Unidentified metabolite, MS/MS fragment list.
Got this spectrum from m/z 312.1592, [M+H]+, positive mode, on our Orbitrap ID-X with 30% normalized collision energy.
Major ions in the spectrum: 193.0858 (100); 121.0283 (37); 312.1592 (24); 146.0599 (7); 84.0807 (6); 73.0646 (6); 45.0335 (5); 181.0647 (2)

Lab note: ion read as [M+H]+, so M = 312.1592 - 1.0073 = 311.1519 Da.
Note: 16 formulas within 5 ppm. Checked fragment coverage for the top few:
C19H21NO3 -0.7 ppm, 100%
C10H23FN5O3P -1.1 ppm, 73%
C16H22FNO4 -4.4 ppm, 99%
Formula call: C19H21NO3 | -0.7 ppm | RDBE 10
Annotated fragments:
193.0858 C11H13O3+, loss of C8H9N
146.0599 C9H8NO+, loss of C10H14O2
121.0283 C7H5O2+, loss of C12H17NO
73.0646 C4H9O+, loss of C15H13NO2
45.0335 C2H5O+, loss of C17H17NO2
Assign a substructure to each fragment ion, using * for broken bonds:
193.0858 *C(=O)c1ccc(OCCOCC)cc1
146.0599 *C(=O)N1CCc2ccccc21
121.0283 *Oc1ccc(C(*)=O)cc1
73.0646 *CCOCC
Identification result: 1-[4-(2-ethoxyethoxy)benzoyl]indoline (C19H21NO3) with SMILES O=C(c1ccc(OCCOCC)cc1)N1CCc2ccccc21.
Positional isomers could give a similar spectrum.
